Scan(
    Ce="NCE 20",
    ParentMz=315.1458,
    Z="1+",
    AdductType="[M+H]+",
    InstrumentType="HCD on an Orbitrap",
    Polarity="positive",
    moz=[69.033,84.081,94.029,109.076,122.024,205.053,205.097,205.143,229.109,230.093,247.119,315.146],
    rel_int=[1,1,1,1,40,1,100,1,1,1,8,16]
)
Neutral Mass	314.1379
Precursor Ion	C16H19N4O3+
Formula	C16H18N4O3
Smiles	C1CC1c1nc(C2CCCCN2C(=O)c2cncc(O)c2)no1
